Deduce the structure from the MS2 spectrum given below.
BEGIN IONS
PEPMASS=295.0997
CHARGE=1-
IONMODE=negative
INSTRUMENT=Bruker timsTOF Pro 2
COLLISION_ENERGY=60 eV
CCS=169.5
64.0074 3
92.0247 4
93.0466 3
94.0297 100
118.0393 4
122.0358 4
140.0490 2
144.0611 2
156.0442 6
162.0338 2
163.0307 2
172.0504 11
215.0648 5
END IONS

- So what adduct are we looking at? [M-H]-
- Deduce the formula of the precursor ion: C16H12FN4O-
- Give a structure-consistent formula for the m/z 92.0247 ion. C4H2N3-
- Anyone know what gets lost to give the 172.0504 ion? C7H6FN
- Molecular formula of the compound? C16H13FN4O
- Assigned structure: Cc1cc(NC(=O)c2ccc(F)cc2)n(-c2ccccn2)n1
- Known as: 4-fluoro-N-[3-methyl-1-(pyridin-2-yl)-1H-pyrazol-5-yl]benzamide
